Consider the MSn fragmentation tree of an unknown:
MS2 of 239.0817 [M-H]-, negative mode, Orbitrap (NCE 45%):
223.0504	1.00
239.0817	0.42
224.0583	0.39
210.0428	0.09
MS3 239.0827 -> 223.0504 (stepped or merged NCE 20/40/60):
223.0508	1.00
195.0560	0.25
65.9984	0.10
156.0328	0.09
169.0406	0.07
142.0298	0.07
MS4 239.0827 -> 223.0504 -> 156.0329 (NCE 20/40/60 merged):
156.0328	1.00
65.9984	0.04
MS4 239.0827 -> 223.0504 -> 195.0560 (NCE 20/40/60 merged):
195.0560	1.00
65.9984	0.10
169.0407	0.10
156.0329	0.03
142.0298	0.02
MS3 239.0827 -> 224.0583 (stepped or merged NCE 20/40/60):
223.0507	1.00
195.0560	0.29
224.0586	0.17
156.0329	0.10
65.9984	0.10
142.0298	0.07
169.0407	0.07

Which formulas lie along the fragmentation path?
C14H11N2O2- -(CH4)-> C13H7N2O2- -(CO)-> C12H7N2O-
C14H11N2O2- -(CH3)-> C13H8N2O2-
Formula	C14H12N2O2
Smiles	CC(C)c1nc2c([nH]1)C(=O)C(=O)c1ccccc1-2
